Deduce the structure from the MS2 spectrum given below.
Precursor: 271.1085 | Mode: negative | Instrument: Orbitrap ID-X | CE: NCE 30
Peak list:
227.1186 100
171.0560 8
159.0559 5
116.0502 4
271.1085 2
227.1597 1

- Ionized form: [M-H]-
- Losses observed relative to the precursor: CO2 (carbon dioxide) to 227.1186
- MolecularFormula: C15H16N2O3
- Structure, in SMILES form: O=C(O)CC1CCCN1C(=O)c1ccc2cc[nH]c2c1
